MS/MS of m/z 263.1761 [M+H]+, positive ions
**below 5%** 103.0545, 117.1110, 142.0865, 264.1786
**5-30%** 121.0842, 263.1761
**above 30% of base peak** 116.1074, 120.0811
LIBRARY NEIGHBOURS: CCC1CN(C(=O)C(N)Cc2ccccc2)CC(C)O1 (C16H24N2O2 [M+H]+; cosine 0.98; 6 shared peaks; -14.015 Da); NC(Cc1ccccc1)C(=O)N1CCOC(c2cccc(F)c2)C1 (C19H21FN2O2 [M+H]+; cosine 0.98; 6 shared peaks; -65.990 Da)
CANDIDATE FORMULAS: C8H22N8S (0.0 ppm), C15H22N2O2 (+2.7 ppm), C14H27ClO2 (-4.3 ppm), C10H23ClN6 (+5.9 ppm); 7 CHNOPSFCl formulas within 10 ppm
FORMULA: C15H22N2O2
FRAGMENTS: 120.0811 C8H10N+, 116.1074 C6H14NO+
DIAGNOSTIC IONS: 120.0811 = phenylalanine immonium
GROUPS: amide, primary amine, benzene ring, morpholine
SMILES: CCC1CN(C(=O)C(N)Cc2ccccc2)CCO1
INSTRUMENT: Bruker timsTOF Pro 2
COLLISION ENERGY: 20 eV
